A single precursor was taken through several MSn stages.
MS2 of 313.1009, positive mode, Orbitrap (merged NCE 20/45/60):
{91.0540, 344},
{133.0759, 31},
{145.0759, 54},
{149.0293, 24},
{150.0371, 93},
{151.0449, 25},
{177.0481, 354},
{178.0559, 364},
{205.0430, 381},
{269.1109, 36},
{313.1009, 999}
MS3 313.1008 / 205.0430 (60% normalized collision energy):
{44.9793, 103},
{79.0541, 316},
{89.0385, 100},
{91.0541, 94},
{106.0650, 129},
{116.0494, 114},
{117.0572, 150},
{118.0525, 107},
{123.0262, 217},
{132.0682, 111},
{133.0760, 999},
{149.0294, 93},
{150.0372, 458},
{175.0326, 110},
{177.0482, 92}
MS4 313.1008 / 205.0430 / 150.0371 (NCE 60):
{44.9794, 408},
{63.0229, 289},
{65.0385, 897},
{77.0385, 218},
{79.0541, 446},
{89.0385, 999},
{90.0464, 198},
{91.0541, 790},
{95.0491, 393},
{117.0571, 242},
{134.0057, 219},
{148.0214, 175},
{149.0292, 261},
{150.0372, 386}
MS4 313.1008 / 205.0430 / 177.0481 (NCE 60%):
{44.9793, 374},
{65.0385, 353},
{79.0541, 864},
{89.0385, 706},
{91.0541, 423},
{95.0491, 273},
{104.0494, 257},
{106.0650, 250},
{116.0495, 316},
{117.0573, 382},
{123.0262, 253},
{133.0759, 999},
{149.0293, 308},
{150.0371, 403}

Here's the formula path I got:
C17H17N2O2S+, minus C7H8O gives C10H9N2OS+, minus C2HNO gives C8H8NS+
C17H17N2O2S+, minus C7H8O gives C10H9N2OS+, minus CO gives C9H9N2S+
adduct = [M+H]+
formula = C17H16N2O2S
smiles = c1c(C)nc2sc(C(=O)OCc3ccccc3)c(N)c2c1C
